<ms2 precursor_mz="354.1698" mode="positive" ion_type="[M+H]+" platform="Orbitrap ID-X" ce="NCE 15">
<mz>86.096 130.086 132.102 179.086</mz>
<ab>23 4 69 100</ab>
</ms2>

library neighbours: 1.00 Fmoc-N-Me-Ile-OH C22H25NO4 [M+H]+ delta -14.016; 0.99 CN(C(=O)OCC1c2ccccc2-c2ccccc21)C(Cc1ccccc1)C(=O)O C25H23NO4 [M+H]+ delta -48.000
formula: C21H23NO4
fragments: 179.086 C14H11+, 132.102 C6H14NO2+, 86.096 C5H12N+
class: Fluorenes
smiles: CC(C)C(C(=O)O)N(C)C(=O)OCC1c2ccccc2-c2ccccc21
name: Fmoc-N-Me-Val-OH
